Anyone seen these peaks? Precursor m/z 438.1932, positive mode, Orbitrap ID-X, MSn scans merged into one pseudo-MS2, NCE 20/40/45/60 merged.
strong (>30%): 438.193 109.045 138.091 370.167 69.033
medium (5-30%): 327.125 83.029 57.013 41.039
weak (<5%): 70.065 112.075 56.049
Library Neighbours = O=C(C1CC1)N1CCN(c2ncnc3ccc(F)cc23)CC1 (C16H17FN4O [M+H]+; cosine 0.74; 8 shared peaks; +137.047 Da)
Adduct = [M+H]+
Neutral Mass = 437.1863
Candidate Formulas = C23H24FN5O3 (-0.9 ppm), C18H27F4N5OS (-3.0 ppm), C11H27F3N9O4P (-3.8 ppm), C20H31ClF3N3S (-4.6 ppm), C21H29FN3O4P (-4.7 ppm); 74 CHNOPSFCl formulas within 5 ppm
Formula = C23H24FN5O3
Rdbe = 14
Smiles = C1CC1C(=O)N1CCN(c2ccnc3c2c(=O)n(Cc2ccccc2F)c(=O)n3C)CC1
